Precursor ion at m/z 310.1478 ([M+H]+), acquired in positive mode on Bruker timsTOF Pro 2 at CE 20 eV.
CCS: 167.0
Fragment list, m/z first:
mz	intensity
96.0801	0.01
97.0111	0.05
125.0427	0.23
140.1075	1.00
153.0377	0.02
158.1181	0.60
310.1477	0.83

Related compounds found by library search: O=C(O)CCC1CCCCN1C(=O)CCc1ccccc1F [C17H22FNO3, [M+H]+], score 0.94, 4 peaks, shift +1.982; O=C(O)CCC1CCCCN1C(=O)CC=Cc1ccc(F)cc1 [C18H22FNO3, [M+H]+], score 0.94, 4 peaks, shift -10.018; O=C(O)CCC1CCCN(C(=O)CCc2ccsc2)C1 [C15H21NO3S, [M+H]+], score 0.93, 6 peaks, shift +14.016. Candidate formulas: C14H17F2N5O (+1.3 ppm), C16H23NO3S (+2.1 ppm), C14H20FN5S (-5.9 ppm), C15H26Cl2FN (-6.8 ppm), C13H27NO3S2 (-8.8 ppm); 25 CHNOPSFCl formulas within 10 ppm. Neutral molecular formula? C16H23NO3S. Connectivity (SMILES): CC(Cc1cccs1)C(=O)N1CCCC(CCC(=O)O)C1. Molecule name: 3-{1-[2-methyl-3-(thiophen-2-yl)propanoyl]piperidin-3-yl}propanoic acid.
